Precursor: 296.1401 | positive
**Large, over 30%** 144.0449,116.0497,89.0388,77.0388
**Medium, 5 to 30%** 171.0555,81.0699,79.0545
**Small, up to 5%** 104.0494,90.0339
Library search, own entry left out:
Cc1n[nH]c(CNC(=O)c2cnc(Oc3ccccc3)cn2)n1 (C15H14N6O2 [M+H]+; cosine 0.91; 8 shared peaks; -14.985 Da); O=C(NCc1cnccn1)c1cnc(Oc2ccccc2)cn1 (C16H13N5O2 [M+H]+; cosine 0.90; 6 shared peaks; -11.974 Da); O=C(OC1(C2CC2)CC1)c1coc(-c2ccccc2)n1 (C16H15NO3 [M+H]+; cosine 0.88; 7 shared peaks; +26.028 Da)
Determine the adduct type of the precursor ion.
[M+H-H2O]+
So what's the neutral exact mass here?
313.1426
Deduce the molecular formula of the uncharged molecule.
C17H19N3O3
Do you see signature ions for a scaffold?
77.0388 = phenyl
Best-matching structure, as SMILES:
C1(O)(CNC(=O)c2cnc(Oc3ccccc3)cn2)CCCC1
Compound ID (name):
N-[(1-hydroxycyclopentyl)methyl]-5-phenoxypyrazine-2-carboxamide
MS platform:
Bruker timsTOF Pro 2
Which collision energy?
60 eV
CCS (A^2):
174.1
